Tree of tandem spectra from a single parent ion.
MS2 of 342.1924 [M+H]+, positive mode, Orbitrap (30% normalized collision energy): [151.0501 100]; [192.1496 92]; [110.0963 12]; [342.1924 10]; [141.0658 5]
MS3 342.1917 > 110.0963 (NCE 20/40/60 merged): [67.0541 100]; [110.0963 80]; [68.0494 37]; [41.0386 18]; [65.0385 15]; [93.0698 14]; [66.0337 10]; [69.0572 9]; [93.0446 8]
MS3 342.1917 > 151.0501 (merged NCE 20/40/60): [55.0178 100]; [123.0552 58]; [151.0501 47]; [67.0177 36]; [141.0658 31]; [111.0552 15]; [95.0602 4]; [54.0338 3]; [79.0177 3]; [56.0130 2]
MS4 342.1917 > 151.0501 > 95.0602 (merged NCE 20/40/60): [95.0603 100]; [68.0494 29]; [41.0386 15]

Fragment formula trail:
C18H24N5O2+ -(C11H12N4O2)-> C7H12N+
C18H24N5O2+ -(C11H17N3)-> C7H7N2O2+ -(C2O2)-> C5H7N2+
- Anyone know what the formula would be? C18H23N5O2
- Please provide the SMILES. c1nn(C2CC3CCC(C2)N3C(=O)Cn2cnc(C)cc2=O)cc1C
